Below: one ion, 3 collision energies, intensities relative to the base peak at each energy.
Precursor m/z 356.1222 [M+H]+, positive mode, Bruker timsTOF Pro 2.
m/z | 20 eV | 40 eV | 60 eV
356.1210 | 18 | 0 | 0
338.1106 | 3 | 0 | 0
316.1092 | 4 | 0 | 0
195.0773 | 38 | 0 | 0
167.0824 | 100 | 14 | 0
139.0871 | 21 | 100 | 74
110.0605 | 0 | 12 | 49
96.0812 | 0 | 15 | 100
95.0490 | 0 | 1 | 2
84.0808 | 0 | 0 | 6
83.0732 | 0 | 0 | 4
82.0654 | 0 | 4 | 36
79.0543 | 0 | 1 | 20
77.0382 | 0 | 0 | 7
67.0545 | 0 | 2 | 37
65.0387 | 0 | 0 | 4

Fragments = 195.0773 C9H11N2O3+; 139.0871 C7H11N2O+; 110.0605 C6H8NO+; 96.0812 C6H10N+; 82.0654 C5H8N+; 79.0543 C6H7+; 67.0545 C5H7+
Formula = C16H16F3N3O3
Smiles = O=C(CN1C(=O)NC2(CCCC2)C1=O)Nc1ccccc1C(F)(F)F
